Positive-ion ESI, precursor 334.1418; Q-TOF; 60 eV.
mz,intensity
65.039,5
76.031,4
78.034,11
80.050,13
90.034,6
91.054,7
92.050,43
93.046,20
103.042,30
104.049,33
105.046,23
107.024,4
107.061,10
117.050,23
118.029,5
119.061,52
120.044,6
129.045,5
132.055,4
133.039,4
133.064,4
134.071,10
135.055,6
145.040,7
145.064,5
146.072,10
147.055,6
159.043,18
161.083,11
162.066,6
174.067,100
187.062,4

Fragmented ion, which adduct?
[M+H]+
What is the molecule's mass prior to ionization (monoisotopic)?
333.1338
Possible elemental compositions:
C11H20ClF4N5 (+0.6 ppm), C17H15N7O (+2.1 ppm), C22H17F2N (+4.9 ppm); 54 CHNOPSFCl formulas within 10 ppm
Give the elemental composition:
C17H15N7O
Write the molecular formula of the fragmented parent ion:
C17H16N7O+
Detected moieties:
amide, benzene ring, pyrazole
Candidate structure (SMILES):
Cn1ncc(C(=O)Nc2ccc(-c3nnc[nH]3)cc2)c1-n1cccc1
